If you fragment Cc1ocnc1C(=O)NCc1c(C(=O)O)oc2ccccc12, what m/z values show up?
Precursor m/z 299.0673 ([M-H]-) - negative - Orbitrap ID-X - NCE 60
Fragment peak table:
strong (>30%): 41.9981 [CNO-] 117.0341 [C8H5O-]
medium (5-30%): 52.0187 [C3H2N-] 54.0344 [C3H4N-] 82.0293 [C4H4NO-] 119.0496 [C8H7O-]
weak (<5%): 55.0184 96.0324 [C4H4N2O-] 109.0038 [C4HN2O2-] 116.0135 124.0272 [C5H4N2O2-]
